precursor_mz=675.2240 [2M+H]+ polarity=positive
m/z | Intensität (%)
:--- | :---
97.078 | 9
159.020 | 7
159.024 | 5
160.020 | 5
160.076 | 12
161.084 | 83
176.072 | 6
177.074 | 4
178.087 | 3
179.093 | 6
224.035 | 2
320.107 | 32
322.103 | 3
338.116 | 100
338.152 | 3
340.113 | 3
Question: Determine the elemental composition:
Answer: C15H19N3O4S
Question: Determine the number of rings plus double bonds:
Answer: 8
Question: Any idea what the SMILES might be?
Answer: Cc1c(S(=O)(=O)N(C)c2cccc(CCC(=O)O)c2)cnn1C
Question: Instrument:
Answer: Bruker timsTOF Pro 2
Question: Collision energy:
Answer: 40 eV
Question: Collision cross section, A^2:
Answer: 232.0
